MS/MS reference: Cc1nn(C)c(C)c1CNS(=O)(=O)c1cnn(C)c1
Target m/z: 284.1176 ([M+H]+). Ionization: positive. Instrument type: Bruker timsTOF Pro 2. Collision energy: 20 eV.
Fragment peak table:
111.0925: 1.00 C6H11N2+, 123.0925: 0.77 C7H11N2+, 145.0076: 0.15 C4H5N2O2S+, 162.0334: 0.03 C4H8N3O2S+, 174.0339: 0.05 C5H8N3O2S+, 284.1178: 0.91 C11H18N5O2S+
